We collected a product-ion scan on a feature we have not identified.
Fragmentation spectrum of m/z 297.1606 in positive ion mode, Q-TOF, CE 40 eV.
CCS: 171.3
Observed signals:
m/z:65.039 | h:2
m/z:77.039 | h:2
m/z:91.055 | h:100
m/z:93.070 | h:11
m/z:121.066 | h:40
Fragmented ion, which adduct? [M+H]+
Which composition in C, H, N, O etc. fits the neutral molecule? C18H20N2O2
Predicted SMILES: COc1ccccc1CN(CCO)Cc1ccc(C#N)cc1
